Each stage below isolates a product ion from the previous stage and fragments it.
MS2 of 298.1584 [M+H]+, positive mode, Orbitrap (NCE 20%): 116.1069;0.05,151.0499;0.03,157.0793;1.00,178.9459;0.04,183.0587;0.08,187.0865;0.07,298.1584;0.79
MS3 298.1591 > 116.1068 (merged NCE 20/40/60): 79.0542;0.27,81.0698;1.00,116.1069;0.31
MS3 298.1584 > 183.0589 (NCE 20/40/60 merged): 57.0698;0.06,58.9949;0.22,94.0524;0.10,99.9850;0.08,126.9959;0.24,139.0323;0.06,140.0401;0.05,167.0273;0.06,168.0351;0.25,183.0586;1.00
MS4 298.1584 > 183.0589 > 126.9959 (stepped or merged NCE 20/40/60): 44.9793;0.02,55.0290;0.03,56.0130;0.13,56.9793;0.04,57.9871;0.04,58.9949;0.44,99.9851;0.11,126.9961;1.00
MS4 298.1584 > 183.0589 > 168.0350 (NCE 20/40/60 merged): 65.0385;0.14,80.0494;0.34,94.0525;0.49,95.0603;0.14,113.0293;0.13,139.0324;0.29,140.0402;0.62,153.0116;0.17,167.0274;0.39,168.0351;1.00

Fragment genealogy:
C14H24N3O2S+ -(C8H10N2OS)-> C6H14NO+
C14H24N3O2S+ -(C6H13NO)-> C8H11N2OS+ -(C4H8)-> C4H3N2OS+
C14H24N3O2S+ -(C6H13NO)-> C8H11N2OS+ -(CH3)-> C7H8N2OS+
{"formula": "C14H23N3O2S", "smiles": "CC(C)(C)c1cnc(NC(=O)NC2CC(O)C2(C)C)s1"}
